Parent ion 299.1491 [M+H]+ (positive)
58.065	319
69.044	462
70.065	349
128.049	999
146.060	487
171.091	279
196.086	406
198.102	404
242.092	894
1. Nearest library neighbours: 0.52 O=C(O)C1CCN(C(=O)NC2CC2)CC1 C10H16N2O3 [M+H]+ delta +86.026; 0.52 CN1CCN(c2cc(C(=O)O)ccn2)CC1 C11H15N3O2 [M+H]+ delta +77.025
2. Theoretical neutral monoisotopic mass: 298.1430
3. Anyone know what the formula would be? C16H18N4O2
4. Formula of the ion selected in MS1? C16H19N4O2+
5. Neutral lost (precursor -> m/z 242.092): C3H7N
6. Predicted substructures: carboxylic acid, tertiary amine, benzene ring, piperazine, pyrimidine
7. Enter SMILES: CN1CCN(c2nc(C(=O)O)cc(-c3ccccc3)n2)CC1
8. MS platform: Orbitrap ID-X
9. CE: NCE 60
